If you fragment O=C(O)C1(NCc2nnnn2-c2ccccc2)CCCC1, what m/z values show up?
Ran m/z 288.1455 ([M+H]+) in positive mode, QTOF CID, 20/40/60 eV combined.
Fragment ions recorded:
30-100% | 96.081 114.092 142.087
5-30% | 84.081 119.061 131.061 185.108
0-5% | 147.067
Ion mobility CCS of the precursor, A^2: 166.5
